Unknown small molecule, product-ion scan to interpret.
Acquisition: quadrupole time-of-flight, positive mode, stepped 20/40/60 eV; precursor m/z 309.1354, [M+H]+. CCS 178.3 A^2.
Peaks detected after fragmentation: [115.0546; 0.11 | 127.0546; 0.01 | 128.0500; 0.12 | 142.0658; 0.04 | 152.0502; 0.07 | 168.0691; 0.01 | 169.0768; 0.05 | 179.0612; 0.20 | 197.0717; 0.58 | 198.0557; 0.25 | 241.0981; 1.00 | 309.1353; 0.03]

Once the [M+H]+ adduct is accounted for, M = 309.1354 - 1.0073 = 308.1281 Da.
There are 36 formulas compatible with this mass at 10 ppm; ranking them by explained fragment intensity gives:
C8H18FN8O2P +2.2 ppm, 100%
C17H16N4O2 +2.6 ppm, 100%
C9H18ClFN8O +1.7 ppm, 79%
C10H13FN10O +7.6 ppm, 49%
C14H20ClF3N2 +4.6 ppm, 41%
Tied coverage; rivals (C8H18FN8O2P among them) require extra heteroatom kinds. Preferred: C17H16N4O2, +2.6 ppm, RDBE 12.
Main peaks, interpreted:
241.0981 C14H13N2O2+, loss of C3H4N2
198.0557 C12H8NO2+, loss of C5H9N3
197.0717 C12H9N2O+, loss of C5H8N2O
179.0612 C12H7N2+, loss of C5H10N2O2
152.0502 C11H6N+, loss of C6H11N3O2
Record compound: N-[2-(1H-imidazol-1-yl)ethyl]-2-oxo-6-phenyl-1,2-dihydropyridine-3-carboxamide [C17H16N4O2] O=C(NCCn1ccnc1)c1ccc(-c2ccccc2)[nH]c1=O
